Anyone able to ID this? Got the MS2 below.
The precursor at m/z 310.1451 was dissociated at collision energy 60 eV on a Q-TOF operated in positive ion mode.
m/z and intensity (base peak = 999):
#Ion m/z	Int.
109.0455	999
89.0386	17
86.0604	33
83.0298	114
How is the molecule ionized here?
[M+H]+
Q: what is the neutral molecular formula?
C16H20FNO4
Give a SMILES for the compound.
C(=O)(C(C)CCc1cccc(F)c1)N1CCOC(C(=O)O)C1
